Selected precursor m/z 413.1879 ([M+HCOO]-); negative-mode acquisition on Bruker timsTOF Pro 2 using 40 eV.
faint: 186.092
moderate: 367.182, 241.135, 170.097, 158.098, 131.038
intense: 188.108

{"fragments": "367.182 C22H24FN2O2-, 241.135 C15H17N2O-, 188.108 C12H14NO-, 170.097 C12H12N-, 131.038 C8H5NO-", "neutral_losses": "CH2O2 (formic acid from the adduct) to 367.182", "formula": "C22H25FN2O2", "smiles": "CC(C(=O)NCc1ccccc1F)N1CC2(CCOCC2)c2ccccc21"}
